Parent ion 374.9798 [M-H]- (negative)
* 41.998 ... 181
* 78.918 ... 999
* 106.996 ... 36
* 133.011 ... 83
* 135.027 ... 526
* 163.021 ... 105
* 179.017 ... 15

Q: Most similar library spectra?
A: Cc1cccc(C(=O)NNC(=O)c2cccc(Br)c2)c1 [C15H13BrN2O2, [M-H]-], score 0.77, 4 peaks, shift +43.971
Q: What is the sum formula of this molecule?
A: C16H13BrN2O2S
Q: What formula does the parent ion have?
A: C16H12BrN2O2S-
Q: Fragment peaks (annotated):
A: 163.021 C9H7OS-; 135.027 C8H7S-; 133.011 C8H5S-; 78.918 Br-; 41.998 CNO-
Q: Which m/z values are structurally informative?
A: 78.918 = bromide, 41.998 = cyanate
Q: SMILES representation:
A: O=C(NCC(c1ccsc1)c1ccco1)c1cncc(Br)c1
Q: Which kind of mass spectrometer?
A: Orbitrap ID-X
Q: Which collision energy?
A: NCE 60%
